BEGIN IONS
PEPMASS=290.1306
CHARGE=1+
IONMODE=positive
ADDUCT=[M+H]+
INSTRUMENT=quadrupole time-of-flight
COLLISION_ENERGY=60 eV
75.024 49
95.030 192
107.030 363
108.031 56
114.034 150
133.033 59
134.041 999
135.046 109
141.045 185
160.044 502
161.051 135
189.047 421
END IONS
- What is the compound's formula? C15H16FN3O2
- What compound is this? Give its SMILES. O=C(NCC1CCCO1)c1ccn(-c2ccc(F)cc2)n1
